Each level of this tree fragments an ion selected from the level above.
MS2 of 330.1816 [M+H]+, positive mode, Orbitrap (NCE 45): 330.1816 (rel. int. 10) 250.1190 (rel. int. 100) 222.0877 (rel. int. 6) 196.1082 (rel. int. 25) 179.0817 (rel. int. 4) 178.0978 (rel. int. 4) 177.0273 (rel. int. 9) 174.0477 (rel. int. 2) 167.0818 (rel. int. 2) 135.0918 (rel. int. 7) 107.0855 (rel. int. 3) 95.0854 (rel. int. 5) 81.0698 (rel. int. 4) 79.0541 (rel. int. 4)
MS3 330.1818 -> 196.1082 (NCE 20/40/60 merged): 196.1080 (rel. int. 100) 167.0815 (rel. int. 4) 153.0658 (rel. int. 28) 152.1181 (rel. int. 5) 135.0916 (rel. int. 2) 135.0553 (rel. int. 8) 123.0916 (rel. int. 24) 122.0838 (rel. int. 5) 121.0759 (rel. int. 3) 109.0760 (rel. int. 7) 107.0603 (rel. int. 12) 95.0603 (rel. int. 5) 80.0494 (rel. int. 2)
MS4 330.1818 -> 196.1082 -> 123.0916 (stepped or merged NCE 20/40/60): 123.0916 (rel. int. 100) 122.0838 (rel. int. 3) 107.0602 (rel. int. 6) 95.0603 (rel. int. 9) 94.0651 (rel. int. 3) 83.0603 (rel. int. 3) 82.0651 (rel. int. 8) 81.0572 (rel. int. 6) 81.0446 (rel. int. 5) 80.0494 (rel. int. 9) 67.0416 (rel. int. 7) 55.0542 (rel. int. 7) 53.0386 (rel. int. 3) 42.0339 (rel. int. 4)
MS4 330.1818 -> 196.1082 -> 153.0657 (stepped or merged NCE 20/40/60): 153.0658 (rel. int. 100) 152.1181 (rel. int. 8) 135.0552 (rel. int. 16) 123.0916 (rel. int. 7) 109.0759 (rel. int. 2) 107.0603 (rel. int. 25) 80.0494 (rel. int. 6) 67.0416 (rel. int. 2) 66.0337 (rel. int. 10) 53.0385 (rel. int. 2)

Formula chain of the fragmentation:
C18H24N3O3+ -(C9H10O)-> C9H14N3O2+ -(C2H3NO2)-> C7H11N2+
C18H24N3O3+ -(C9H10O)-> C9H14N3O2+ -(C2H5N)-> C7H9N2O2+
formula	C18H23N3O3
smiles	Cn1cncc1C1CN(C(=O)C2CC3C=CC2CC3)CC1C(=O)O
